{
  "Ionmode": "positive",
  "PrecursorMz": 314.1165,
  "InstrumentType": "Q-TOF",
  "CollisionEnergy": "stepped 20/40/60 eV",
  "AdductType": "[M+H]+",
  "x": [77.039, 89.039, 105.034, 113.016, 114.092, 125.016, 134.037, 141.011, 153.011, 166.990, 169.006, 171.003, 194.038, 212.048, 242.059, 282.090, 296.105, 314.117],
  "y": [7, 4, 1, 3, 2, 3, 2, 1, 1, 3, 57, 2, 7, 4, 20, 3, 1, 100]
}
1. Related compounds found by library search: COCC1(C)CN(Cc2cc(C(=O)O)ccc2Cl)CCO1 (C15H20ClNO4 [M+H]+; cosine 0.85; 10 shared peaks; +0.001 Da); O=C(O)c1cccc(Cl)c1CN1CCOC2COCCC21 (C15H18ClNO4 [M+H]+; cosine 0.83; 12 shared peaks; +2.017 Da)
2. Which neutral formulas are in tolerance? C16H16ClN5 (-0.6 ppm), C13H25ClFNS2 (-2.8 ppm), C15H20ClNO4 (+3.6 ppm); 47 CHNOPSFCl formulas within 10 ppm
3. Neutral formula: C15H20ClNO4
4. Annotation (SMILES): COCC1(C)CN(Cc2c(Cl)cccc2C(=O)O)CCO1
